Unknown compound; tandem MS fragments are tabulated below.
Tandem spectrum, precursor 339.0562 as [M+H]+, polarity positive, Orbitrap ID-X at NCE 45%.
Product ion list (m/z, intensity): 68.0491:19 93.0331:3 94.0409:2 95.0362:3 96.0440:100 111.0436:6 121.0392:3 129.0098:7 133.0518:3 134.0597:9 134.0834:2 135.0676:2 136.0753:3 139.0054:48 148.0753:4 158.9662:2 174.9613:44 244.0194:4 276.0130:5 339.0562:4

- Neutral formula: C15H15ClN2O3S
- Canonical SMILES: O=S(=O)(c1ccccc1Cl)N1CC(COc2cccnc2)C1
